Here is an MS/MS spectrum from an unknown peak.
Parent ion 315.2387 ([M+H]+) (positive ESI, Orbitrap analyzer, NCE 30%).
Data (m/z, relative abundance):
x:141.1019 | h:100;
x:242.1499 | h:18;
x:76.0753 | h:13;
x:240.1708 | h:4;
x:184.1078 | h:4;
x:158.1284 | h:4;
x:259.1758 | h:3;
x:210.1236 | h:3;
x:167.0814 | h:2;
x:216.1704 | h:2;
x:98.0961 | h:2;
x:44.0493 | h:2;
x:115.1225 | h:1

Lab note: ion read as [M+H]+, so M = 315.2387 - 1.0073 = 314.2314 Da.
Result: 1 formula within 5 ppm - C15H30N4O3, -1.2 ppm, RDBE 3.
Identify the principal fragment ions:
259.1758 C11H23N4O3+, loss of butene (C4H8)
242.1499 C11H20N3O3+, loss of C4H11N
240.1708 C12H22N3O2+, loss of C3H9NO
184.1078 C8H14N3O2+, loss of C7H17NO
158.1284 C7H16N3O+, loss of C8H15NO2
141.1019 C7H13N2O+, loss of C8H18N2O2
76.0753 C3H10NO+, loss of C12H21N3O2
Q: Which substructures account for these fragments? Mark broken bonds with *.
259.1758 *NC(=O)N1CCC(CNC(=O)NCCOC)CC1
242.1499 *C(=O)N1CCC(CNC(=O)NCCOC)CC1
240.1708 *C(=O)NCC1CCN(C(=O)NC(C)(C)C)CC1
76.0753 *NCCOC
Note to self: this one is COCCNC(=O)NCC1CCN(C(=O)NC(C)(C)C)CC1, C15H30N4O3.
